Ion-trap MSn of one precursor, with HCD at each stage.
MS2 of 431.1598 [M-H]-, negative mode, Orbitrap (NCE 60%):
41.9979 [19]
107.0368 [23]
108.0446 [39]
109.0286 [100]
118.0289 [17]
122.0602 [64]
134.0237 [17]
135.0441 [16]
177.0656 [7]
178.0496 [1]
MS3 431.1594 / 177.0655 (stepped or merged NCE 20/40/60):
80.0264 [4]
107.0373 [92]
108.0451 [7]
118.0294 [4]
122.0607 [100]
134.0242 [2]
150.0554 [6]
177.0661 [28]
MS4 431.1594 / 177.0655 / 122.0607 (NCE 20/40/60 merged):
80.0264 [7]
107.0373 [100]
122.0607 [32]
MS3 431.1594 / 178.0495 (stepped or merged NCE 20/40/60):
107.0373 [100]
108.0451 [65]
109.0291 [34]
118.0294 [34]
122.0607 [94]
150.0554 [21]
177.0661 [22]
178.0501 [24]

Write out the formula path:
C25H23N2O5-, minus C16H14O3 gives C9H9N2O2-, minus C2HNO gives C7H8NO-
{"formula": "C25H24N2O5", "smiles": "COc1cccc(NC(=O)C(Cc2ccccc2)NC(=O)C2COc3ccccc3O2)c1", "name": "EiM08-08788"}
